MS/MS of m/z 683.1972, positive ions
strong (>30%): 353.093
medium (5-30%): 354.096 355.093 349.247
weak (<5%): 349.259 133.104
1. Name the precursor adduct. [2M+Na]+
2. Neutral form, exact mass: 330.1038
3. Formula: C17H18N2O3S
4. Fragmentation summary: 353.093 C17H18N2NaO3S+
5. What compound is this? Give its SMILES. Cc1cnc(C(NC(=O)Cc2ccc(C(=O)O)cc2)C2CC2)s1
6. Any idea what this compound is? 4-({[cyclopropyl(5-methyl-1,3-thiazol-2-yl)methyl]carbamoyl}methyl)benzoic acid
7. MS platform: Bruker timsTOF Pro 2
8. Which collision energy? stepped 20/40/60 eV
9. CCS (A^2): 255.3
